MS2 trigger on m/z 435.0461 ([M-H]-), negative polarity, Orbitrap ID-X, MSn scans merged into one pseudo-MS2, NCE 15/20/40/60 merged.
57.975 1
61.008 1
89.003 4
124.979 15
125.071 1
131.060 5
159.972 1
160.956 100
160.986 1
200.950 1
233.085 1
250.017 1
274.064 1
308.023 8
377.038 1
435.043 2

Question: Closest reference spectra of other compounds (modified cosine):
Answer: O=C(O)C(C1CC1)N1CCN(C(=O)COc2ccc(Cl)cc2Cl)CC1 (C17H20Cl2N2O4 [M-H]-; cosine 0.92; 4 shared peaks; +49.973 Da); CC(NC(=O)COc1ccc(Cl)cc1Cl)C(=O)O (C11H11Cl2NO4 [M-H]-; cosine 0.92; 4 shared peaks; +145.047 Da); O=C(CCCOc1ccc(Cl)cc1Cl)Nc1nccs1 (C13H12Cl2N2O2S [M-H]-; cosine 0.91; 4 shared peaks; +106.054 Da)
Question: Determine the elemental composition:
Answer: C19H18Cl2N4O2S
Question: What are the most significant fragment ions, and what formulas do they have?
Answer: 89.003 C6HO-
Question: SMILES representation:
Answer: c1ccc(C)cc1-n1c(CNC(=O)COc2ccc(Cl)cc2Cl)nnc1SC
